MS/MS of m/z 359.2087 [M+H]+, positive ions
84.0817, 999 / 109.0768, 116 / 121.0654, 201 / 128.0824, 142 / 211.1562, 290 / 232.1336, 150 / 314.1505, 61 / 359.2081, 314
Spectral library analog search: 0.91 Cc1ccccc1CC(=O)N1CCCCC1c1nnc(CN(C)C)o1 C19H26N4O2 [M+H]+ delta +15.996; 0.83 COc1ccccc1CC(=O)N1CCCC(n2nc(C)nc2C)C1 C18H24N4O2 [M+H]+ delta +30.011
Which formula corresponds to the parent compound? C19H26N4O3
What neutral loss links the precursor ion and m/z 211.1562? C9H8O2
What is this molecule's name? 1-(2-{5-[(dimethylamino)methyl]-1,3,4-oxadiazol-2-yl}piperidin-1-yl)-2-(4-methoxyphenyl)ethan-1-one
Which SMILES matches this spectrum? c1cc(CC(=O)N2CCCCC2c2nnc(CN(C)C)o2)ccc1OC
MS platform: Bruker timsTOF Pro 2
Energy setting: stepped 20/40/60 eV
CCS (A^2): 179.8
